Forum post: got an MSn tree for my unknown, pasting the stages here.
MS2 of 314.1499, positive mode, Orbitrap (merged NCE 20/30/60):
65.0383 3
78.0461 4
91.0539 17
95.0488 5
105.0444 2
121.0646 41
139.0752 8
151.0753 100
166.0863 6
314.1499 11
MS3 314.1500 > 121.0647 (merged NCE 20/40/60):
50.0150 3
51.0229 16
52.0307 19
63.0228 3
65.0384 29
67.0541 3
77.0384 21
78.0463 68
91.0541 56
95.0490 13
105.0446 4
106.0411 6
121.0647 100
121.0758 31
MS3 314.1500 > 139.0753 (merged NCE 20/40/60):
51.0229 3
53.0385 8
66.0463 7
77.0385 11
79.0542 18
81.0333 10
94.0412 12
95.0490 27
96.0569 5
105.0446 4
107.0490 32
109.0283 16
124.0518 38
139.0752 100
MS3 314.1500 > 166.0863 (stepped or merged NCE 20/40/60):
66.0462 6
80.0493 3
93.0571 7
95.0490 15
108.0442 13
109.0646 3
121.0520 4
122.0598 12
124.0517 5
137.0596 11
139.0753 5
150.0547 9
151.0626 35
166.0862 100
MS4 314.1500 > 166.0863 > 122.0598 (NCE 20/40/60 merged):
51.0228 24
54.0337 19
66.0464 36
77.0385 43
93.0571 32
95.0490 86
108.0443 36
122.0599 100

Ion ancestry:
C17H20N3O3+ -(C9H11N3O2)-> C8H9O+
C17H20N3O3+ -(C9H9N3O)-> C8H11O2+
C17H20N3O3+ -(C8H8N2O)-> C9H12NO2+ -(C2H4O)-> C7H8NO+
1. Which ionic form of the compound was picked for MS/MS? [M+H]+
2. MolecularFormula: C17H19N3O3
3. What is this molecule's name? 6-Cyclopropyl-N-[(2,4-dimethoxyphenyl)methyl]pyrimidine-4-carboxamide
4. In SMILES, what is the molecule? N(Cc1ccc(OC)cc1OC)C(=O)c1cc(C2CC2)ncn1
